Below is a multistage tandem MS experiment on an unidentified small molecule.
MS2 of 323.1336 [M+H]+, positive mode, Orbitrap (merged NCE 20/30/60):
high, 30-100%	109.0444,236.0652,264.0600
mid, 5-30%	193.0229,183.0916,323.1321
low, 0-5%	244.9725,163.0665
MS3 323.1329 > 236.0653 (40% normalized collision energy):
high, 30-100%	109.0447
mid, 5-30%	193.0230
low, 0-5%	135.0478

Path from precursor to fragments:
C15H20FN4OS+ -(C4H9NO)-> C11H11FN3S+
Q: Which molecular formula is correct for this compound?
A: C15H19FN4OS
Q: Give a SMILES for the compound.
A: CC(C)NC(=O)CN(C)c1nnc(Cc2ccc(F)cc2)s1
